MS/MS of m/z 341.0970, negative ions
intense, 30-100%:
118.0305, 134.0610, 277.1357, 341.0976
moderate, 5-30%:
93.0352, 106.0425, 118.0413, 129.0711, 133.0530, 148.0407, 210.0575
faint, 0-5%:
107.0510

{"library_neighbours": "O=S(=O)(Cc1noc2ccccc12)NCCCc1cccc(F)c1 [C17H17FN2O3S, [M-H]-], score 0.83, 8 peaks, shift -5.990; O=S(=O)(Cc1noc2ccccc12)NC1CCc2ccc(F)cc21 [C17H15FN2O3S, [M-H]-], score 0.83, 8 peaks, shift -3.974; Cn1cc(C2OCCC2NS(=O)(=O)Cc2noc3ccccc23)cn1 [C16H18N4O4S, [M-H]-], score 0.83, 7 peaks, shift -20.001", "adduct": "[M-H]-", "formula": "C18H18N2O3S", "fragments": "134.0610 C8H8NO-, 133.0530 C8H7NO-, 129.0711 C10H9-, 118.0305 C7H4NO-", "groups": "sulfonamide; benzene ring", "smiles": "CC1Cc2ccccc2C1NS(=O)(=O)Cc1noc2ccccc12", "name": "1-(1,2-benzoxazol-3-yl)-N-(2-methyl-2,3-dihydro-1H-inden-1-yl)methanesulfonamide", "instrument": "Bruker timsTOF Pro 2", "collision_energy": "20 eV", "ccs": "177.6"}
